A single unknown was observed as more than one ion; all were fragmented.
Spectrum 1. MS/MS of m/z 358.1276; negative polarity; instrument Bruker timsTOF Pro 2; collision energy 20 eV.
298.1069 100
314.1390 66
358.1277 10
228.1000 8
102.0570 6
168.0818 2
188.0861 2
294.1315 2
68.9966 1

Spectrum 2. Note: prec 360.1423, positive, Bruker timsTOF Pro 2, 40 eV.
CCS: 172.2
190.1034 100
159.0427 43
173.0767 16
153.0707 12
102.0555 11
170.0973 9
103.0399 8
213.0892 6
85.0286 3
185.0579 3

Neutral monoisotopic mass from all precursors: 359.1349 from 358.1276 as [M-H]-; 359.1350 from 360.1423 as [M+H]+.
formula	C17H20F3NO4
fragments	from the [M-H]- precursor, 314.1390 C16H19F3NO2-; 298.1069 C15H15F3NO2-; 228.1000 C12H13F3N-; 102.0570 C4H8NO2-
smiles	COC(C)(C(=O)O)C(=O)NC1CCCC1c1ccccc1C(F)(F)F
name	2-methoxy-2-methyl-2-({2-[2-(trifluoromethyl)phenyl]cyclopentyl}carbamoyl)acetic acid
